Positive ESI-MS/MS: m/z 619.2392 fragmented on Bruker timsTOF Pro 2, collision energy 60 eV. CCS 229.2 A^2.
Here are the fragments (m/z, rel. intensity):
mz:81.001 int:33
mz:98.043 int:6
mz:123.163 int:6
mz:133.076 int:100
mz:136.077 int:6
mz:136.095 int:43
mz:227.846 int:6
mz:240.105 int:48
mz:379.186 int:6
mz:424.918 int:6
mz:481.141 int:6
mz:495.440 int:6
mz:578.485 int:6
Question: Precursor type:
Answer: [2M+H]+
Question: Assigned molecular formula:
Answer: C14H19N3O3S
Question: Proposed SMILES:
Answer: Cc1ccc(-c2noc(NC(C)CCS(C)(=O)=O)n2)cc1
Question: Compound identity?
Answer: N-(4-methanesulfonylbutan-2-yl)-3-(4-methylphenyl)-1,2,4-oxadiazol-5-amine
